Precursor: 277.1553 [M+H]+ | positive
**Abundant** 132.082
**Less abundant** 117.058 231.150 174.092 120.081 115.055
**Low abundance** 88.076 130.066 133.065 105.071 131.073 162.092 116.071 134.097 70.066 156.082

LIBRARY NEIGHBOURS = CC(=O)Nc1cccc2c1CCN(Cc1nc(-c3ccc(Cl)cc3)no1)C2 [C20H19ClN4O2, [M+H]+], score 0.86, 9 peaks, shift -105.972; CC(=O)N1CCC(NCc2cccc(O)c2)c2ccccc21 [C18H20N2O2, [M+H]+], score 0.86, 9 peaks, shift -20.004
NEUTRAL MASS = 276.1474
CANDIDATE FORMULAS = C8H20N8OS (-0.2 ppm), C15H20N2O3 (+2.3 ppm), C10H20F4N2O2 (+7.0 ppm), C12H24N2O3S (-9.9 ppm); 14 CHNOPSFCl formulas within 10 ppm
FORMULA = C15H20N2O3
FRAGMENTS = 231.150 C14H19N2O+; 174.092 C11H12NO+; 132.082 C9H10N+; 130.066 C9H8N+; 120.081 C8H10N+; 117.058 C8H7N+; 115.055 C9H7+; 88.076 C4H10NO+
SMILES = CCC(C(=O)O)N1CCc2c(cccc2NC(C)=O)C1
INSTRUMENT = Bruker timsTOF Pro 2
COLLISION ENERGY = 40 eV
CCS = 163.4
